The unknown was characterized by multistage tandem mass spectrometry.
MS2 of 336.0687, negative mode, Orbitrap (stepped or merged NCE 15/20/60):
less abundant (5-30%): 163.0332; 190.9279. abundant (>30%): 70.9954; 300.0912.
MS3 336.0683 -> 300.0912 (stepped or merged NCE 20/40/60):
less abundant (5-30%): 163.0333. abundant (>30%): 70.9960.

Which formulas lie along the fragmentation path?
C14H15ClN5OS- -(ClH)-> C14H14N5OS-
Adduct: [M+Cl]-
Formula: C14H15N5OS
Smiles: n1(-c2nc(C)c(C(=O)NCCn3cccn3)s2)cccc1
Name: 4-methyl-N-[2-(1H-pyrazol-1-yl)ethyl]-2-(1H-pyrrol-1-yl)-1,3-thiazole-5-carboxamide
